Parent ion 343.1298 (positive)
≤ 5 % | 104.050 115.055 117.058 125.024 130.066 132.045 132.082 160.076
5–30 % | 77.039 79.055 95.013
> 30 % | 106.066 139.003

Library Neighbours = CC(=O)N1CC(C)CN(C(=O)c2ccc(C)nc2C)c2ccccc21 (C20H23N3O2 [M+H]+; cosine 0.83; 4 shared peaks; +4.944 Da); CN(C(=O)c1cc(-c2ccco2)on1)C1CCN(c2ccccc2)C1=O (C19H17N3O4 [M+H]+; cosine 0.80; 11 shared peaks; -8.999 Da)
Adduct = [M+H]+
Neutral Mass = 342.1216
Formula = C18H18N2O5
Smiles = CCN(C(=O)c1ccc(C(=O)O)o1)C1CCN(c2ccccc2)C1=O
Name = 5-[ethyl(2-oxo-1-phenylpyrrolidin-3-yl)carbamoyl]furan-2-carboxylic acid
Instrument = Bruker timsTOF Pro 2
Collision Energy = 60 eV
Ccs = 179.4
